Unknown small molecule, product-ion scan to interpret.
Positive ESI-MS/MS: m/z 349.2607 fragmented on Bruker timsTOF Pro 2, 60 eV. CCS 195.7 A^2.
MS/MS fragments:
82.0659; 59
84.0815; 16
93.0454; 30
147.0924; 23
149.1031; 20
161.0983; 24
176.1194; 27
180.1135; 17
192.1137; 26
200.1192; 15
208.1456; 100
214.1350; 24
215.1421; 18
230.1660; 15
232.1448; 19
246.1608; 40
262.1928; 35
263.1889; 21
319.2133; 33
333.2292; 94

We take [M+H]+, so the intact neutral weighs 349.2607 - 1.0073 = 348.2534 Da.
Neutral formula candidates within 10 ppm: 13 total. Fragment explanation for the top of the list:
C17H37N2O3P -2.2 ppm, 82%
C19H32N4O2 +2.6 ppm, 94%
C14H33ClN8 +5.0 ppm, 74%
Formula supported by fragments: C19H32N4O2, +2.6 ppm, RDBE 6.
Interpretation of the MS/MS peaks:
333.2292 C18H29N4O2+, loss of CH4
262.1928 C15H24N3O+, loss of C4H9NO
246.1608 C14H20N3O+, loss of C5H13NO
208.1456 C11H18N3O+, loss of C8H15NO
82.0659 C5H8N+, loss of C14H25N3O2
Everything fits COCc1cc(N2CCC(NC(=O)C(C)C)CC2)nc(C(C)(C)C)n1, a C19H32N4O2 molecule.
